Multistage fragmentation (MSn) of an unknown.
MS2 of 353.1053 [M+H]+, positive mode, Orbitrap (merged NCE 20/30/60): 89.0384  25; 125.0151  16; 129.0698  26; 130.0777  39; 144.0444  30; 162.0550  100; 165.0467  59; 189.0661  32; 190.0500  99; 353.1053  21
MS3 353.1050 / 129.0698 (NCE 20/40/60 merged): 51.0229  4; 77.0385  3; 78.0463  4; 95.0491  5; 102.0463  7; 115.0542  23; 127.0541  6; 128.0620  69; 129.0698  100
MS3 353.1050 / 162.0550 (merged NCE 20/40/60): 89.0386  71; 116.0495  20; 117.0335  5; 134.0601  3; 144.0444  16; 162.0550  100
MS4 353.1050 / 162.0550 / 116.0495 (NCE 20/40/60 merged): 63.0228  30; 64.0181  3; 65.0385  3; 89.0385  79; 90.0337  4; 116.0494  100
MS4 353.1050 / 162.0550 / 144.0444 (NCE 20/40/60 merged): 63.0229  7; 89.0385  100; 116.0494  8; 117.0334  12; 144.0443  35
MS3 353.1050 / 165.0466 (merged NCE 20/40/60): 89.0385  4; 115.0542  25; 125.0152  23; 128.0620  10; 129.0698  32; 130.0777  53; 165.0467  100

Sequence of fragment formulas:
C20H18ClN2O2+, minus C10H9ClN2O2 gives C10H9+
C20H18ClN2O2+, minus C10H8N2O2 gives C10H10Cl+
Formula	C20H17ClN2O2
Smiles	O=C(NC1CC(c2cccc(Cl)c2)C1)c1cc2ccccc2c(=O)[nH]1
